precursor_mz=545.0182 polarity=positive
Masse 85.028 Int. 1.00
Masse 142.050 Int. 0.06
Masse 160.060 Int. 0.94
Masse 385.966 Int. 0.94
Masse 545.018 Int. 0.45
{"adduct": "[M+H]+", "formula": "C18H18ClIN6O4", "class": "Nucleosides, nucleotides, and analogues / Purine nucleosides", "smiles": "C1(C(=O)NC)OC(n2cnc3c(NCc4cccc(I)c4)nc(Cl)nc32)C(O)C1O", "name": "2-Cl-IB-Meca", "instrument": "Orbitrap ID-X", "collision_energy": "20% (normalized)"}
